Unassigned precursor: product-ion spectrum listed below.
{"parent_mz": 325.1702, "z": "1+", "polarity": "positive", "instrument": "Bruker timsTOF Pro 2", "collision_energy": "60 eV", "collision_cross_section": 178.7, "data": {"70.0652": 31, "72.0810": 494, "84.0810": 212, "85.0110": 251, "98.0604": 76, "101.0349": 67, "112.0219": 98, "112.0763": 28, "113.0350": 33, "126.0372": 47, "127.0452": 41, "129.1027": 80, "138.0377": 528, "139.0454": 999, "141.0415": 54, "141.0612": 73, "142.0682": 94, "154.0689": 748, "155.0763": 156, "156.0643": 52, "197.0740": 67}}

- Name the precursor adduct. [M+H]+
- Predicted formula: C15H24N4O2S
- Output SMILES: N(CCc1csc(C(C)C)n1)C(=O)NCC(=O)N1CCCC1
- What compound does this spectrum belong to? 1-[2-oxo-2-(pyrrolidin-1-yl)ethyl]-3-{2-[2-(propan-2-yl)-1,3-thiazol-4-yl]ethyl}urea
